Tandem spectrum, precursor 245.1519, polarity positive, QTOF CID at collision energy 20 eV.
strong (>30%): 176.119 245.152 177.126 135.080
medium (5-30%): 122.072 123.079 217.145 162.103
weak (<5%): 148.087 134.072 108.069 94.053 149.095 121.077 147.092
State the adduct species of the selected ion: [M+H]+
Empirical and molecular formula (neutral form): C12H16N6
Which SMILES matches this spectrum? Cc1cc(N2CCC(n3ccnn3)CC2)ncn1
